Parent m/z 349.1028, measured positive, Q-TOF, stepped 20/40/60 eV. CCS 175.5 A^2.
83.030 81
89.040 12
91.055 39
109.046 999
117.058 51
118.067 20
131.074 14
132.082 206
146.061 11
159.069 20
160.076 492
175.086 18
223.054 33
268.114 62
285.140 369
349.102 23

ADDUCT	[M+H]+
FORMULA	C17H17FN2O3S
SMILES	O=C1Cc2ccccc2N1CCNS(=O)(=O)Cc1cccc(F)c1
NAME	1-(3-fluorophenyl)-N-[2-(2-oxo-2,3-dihydro-1H-indol-1-yl)ethyl]methanesulfonamide
